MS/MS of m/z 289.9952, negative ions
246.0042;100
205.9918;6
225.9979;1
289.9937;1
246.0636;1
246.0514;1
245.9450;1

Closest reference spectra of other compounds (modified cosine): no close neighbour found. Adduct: [M-H]-. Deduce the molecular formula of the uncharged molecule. C10H5ClF3N3O2. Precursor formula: C10H4ClF3N3O2-. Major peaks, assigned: 246.0042 C9H4ClF3N3-, 205.9918 C9H2ClFN3-. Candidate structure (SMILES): O=C(O)c1cnn(-c2ncccc2Cl)c1C(F)(F)F. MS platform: Orbitrap ID-X. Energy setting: 15% (normalized).
